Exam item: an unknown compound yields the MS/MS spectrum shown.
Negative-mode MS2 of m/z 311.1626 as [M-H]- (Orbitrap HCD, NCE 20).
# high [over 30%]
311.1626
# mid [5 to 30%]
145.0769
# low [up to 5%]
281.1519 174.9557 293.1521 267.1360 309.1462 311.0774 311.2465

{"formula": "C16H20N6O", "groups": "alcohol, aniline nitrogen, benzene ring, pyrazole, pyrimidine", "smiles": "Cc1cc(C)cc(Nc2nc(NCCO)c3cnn(C)c3n2)c1", "name": "2-((6-((3,5-dimethylphenyl)amino)-1-methyl-1H-pyrazolo[3,4-d]pyrimidin-4-yl)amino)ethanol"}
